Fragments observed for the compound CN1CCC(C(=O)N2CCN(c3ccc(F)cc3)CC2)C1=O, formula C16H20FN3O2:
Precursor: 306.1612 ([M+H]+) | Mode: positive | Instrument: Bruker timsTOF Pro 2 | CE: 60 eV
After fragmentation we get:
Big peaks: [98.060 [C5H8NO+] / 136.056 [C8H7FN+] / 138.072 [C8H9FN+]]
Mid-size peaks: [68.050 [C4H6N+] / 69.034 [C4H5O+] / 70.066 [C4H8N+] / 91.055 / 95.030 [C6H4F+] / 96.037 [C6H5F+] / 109.045 [C7H6F+] / 110.041 [C6H5FN+] / 111.048 [C6H6FN+] / 117.058 [C8H7N+] / 118.065 [C8H8N+] / 121.046 [C8H6F+] / 122.041 [C7H5FN+] / 124.056 [C7H7FN+] / 125.071 [C6H9N2O+] / 126.055 [C6H8NO2+]]
Small peaks: [150.072 [C9H9FN+]]
Ion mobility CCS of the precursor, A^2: 167.2
